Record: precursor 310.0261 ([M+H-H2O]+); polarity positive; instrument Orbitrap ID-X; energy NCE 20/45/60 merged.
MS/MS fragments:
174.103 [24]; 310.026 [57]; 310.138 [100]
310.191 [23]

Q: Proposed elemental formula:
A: C14H18BrNOS
